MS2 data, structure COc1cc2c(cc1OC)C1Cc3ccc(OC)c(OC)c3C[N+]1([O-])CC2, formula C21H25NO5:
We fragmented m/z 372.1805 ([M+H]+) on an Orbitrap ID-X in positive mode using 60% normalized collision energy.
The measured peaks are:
354.169 11 C21H24NO4+
338.138 20 C20H20NO4+
208.097 17 C11H14NO3+
192.102 9 C11H14NO2+
191.094 21 C11H13NO2+
190.086 29 C11H12NO2+
175.063 8 C10H9NO2+
165.091 25 C10H13O2+
164.083 22 C10H12O2+
163.075 24 C10H11O2+
150.067 52 C9H10O2+
149.059 100 C9H9O2+
135.080 15 C9H11O+
134.072 10 C9H10O+
121.065 20 C8H9O+
91.054 11 C7H7+
